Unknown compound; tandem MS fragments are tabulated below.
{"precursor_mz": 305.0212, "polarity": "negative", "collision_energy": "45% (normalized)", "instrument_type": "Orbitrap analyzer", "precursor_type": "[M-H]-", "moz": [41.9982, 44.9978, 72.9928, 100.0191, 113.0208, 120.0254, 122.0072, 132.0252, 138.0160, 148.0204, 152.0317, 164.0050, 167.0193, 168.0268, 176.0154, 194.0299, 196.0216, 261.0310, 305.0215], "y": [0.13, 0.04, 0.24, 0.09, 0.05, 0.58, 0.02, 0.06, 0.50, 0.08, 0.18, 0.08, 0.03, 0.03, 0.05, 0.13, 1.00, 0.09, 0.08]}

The [M-H]- assignment implies a neutral mass of 305.0212 + 1.0073 = 306.0285 Da.
Mass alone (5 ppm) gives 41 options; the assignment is C14H8F2N2O2S, error +3.3 ppm, RDBE 11.
Assigned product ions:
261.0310 C13H7F2N2S-, loss of CO2
194.0299 C9H4F2N2O-, loss of C5H3OS
138.0160 C7H2F2N-, loss of C7H5NO2S
120.0254 C7H3FN-, loss of C7H4FNO2S
41.9982 CNO-, loss of C13H7F2NOS; cyanate
Record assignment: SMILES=O=C(Nc1cc(-c2ccsc2)no1)c1ccc(F)c(F)c1; formula=C14H8F2N2O2S
